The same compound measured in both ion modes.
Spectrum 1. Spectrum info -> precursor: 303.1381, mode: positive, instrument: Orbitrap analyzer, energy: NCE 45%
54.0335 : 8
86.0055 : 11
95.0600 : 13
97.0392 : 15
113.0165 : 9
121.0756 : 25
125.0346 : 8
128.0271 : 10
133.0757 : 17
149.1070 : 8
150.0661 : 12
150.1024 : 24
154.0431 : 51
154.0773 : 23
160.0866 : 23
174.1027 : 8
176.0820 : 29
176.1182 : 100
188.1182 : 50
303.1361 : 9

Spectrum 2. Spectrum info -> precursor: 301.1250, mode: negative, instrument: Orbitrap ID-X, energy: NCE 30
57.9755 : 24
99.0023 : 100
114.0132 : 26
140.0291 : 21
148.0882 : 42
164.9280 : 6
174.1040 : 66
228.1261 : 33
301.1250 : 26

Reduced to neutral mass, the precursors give 302.1308 from 303.1381 as [M+H]+, 302.1323 from 301.1250 as [M-H]-.
Q: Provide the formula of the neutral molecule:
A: C14H18N6S
Q: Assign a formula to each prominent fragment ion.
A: from the [M-H]- precursor, 174.1040 C10H12N3-; 148.0882 C8H10N3-; 140.0291 C5H6N3S-; 114.0132 C3H4N3S-; 99.0023 C3H3N2S-
Q: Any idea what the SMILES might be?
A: Cc1cc(NC2CN(c3nnc(C)s3)C2)nc(C2CC2)n1
Q: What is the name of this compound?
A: 2-Cyclopropyl-6-methyl-N-[1-(5-methyl-1,3,4-thiadiazol-2-yl)azetidin-3-yl]pyrimidin-4-amine
